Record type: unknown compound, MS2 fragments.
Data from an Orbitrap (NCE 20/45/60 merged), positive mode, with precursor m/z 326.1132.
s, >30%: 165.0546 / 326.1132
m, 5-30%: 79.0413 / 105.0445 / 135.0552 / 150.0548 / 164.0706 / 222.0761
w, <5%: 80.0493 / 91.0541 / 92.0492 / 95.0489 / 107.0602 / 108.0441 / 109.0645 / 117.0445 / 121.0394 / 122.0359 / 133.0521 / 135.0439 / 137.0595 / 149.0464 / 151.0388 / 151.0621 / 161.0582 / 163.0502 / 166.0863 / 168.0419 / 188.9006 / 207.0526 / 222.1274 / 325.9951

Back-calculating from [M+H]+, 326.1132 - 1.0073 yields a neutral mass of 325.1059 Da.
The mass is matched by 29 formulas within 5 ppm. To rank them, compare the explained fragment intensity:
C17H15N3O4 -1.0 ppm, 99%
C14H16FN3O5 -4.5 ppm, 97%
C10H15N9O2S -3.1 ppm, 96%
C17H15N3O4 accounts for the largest share of fragment intensity and is selected (-1.0 ppm, RDBE 12).
Fragment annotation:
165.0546 C9H9O3+, loss of C8H7N3O
164.0706 C9H10NO2+, loss of C8H6N2O2
151.0388 C8H7O3+, loss of C9H9N3O
150.0548 C8H8NO2+, loss of C9H8N2O2
137.0595 C8H9O2+, loss of C9H7N3O2
80.0493 C5H6N+, loss of C12H10N2O4
79.0413 C5H5N+, loss of C12H11N2O4
Which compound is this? 2,4-DIMETHOXY-N-[3-(PYRIDIN-3-YL)-1,2-OXAZOL-5-YL]BENZAMIDE, C17H15N3O4, SMILES COc1ccc(C(=O)Nc2cc(-c3cccnc3)no2)c(OC)c1.
